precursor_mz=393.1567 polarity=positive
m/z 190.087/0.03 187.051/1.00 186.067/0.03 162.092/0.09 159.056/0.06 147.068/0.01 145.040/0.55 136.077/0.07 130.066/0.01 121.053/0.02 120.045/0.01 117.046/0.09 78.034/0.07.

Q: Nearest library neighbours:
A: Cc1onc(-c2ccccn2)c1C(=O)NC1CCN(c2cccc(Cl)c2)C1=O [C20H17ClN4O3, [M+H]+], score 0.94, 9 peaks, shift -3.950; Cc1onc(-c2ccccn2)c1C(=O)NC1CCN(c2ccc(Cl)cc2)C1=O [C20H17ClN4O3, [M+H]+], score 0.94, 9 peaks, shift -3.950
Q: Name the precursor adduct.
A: [M+H]+
Q: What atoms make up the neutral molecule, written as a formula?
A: C21H20N4O4
Q: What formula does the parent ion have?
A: C21H21N4O4+
Q: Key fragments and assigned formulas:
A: 190.087 C11H12NO2+, 187.051 C10H7N2O2+, 162.092 C10H12NO+, 159.056 C9H7N2O+, 145.040 C8H5N2O+, 136.077 C8H10NO+, 117.046 C7H5N2+, 78.034 C5H4N+
Q: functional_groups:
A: amide; lactam; methoxy; benzene ring; pyridine
Q: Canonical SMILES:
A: COc1ccccc1N1CCC(NC(=O)c2c(-c3ccccn3)noc2C)C1=O
Q: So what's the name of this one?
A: N-[1-(2-methoxyphenyl)-2-oxopyrrolidin-3-yl]-5-methyl-3-(pyridin-2-yl)-1,2-oxazole-4-carboxamide
Q: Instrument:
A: Bruker timsTOF Pro 2
Q: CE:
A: 40 eV
Q: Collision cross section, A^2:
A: 193.2
